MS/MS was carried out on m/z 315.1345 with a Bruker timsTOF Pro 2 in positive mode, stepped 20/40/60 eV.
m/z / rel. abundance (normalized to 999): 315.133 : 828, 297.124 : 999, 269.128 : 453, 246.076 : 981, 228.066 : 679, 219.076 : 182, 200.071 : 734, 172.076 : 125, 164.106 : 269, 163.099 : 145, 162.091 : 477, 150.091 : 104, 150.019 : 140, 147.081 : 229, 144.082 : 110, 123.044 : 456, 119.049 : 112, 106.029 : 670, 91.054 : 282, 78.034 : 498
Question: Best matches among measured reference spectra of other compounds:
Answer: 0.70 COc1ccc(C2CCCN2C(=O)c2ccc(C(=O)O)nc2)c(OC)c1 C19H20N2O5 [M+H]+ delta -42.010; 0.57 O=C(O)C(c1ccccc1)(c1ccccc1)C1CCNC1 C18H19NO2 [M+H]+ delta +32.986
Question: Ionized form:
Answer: [M+H]+
Question: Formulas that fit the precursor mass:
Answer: C17H18N2O4 (+1.8 ppm), C14H19FN2O5 (-1.8 ppm), C20H17F3 (-3.2 ppm), C12H18F4N2O3 (+5.9 ppm); 48 CHNOPSFCl formulas within 10 ppm
Question: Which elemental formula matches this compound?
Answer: C17H18N2O4
Question: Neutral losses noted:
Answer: H2O (water) to 297.124
Question: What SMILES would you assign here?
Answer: C1CCC(c2ccc(CC)o2)N1C(=O)c1ccc(C(=O)O)nc1
